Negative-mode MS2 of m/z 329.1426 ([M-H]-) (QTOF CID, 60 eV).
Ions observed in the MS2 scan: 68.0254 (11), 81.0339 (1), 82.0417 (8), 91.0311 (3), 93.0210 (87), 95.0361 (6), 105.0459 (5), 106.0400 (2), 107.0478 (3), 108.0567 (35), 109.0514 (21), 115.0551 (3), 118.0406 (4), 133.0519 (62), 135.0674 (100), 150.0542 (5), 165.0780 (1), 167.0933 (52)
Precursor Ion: C17H18FN4O2-
Fragments: 167.0933 C7H11N4O-, 135.0674 C6H7N4-, 133.0519 C6H5N4-, 109.0514 C4H5N4-, 108.0567 C5H6N3-, 95.0361 C3H3N4-, 93.0210 C3HN4-, 68.0254 C2H2N3-
Formula: C17H19FN4O2
Rdbe: 10
Smiles: COC1CC(c2ncn[nH]2)N(C(=O)CC=Cc2ccccc2F)C1
